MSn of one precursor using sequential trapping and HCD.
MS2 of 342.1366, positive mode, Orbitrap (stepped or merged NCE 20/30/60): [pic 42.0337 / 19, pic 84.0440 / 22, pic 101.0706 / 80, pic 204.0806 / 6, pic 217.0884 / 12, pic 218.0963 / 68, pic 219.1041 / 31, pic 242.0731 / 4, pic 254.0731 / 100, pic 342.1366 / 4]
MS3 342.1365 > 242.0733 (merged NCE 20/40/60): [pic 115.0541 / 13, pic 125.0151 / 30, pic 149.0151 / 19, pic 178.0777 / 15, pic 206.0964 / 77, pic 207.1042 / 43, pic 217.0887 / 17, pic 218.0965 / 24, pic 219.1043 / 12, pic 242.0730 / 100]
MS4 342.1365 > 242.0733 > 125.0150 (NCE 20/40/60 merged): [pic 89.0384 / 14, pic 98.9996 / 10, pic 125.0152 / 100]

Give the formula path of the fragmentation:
C19H21ClN3O+ -(C4H8N2O)-> C15H13ClN+ -(C8H7N)-> C7H6Cl+
Precursor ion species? [M+H]+. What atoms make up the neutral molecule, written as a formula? C19H20ClN3O. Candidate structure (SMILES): NC(=O)CCNCC(c1ccccc1Cl)c1c[nH]c2ccccc12.
